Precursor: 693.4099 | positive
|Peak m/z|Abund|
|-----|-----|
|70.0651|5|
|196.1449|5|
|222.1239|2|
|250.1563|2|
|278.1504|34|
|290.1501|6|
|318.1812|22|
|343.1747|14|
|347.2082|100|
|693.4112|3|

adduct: [2M+H]+
neutral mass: 346.2005
formula: C18H26N4O3
diagnostic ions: 70.0651 = pyrrolinium (proline/pyrrolidine immonium)
rdbe: 8
smiles: CC(C)c1nc(C2CCN(C(=O)C3CC(=O)N(C4CC4)C3)CC2)no1
instrument: Bruker timsTOF Pro 2
collision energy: 20/40/60 eV combined
ccs: 267.1
